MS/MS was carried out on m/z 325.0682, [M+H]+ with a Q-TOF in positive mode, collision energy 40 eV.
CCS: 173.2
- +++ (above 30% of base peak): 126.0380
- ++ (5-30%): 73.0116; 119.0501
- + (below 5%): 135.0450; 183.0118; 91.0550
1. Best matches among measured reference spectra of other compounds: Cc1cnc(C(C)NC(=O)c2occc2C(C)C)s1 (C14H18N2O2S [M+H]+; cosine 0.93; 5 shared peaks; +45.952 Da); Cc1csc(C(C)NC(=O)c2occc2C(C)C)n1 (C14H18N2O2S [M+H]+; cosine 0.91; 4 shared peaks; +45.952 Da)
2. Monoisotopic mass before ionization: 324.0602
3. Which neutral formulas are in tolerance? C14H16N2O3S2 (+2.1 ppm), C11H15ClF2N4OS (-4.3 ppm), C8H19Cl2FN4O2S (+6.0 ppm); 93 CHNOPSFCl formulas within 10 ppm
4. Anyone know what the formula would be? C14H16N2O3S2
5. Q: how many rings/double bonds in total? 8
6. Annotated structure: Cc1cnc(C(C)NS(=O)(=O)c2ccc3c(c2)CCO3)s1
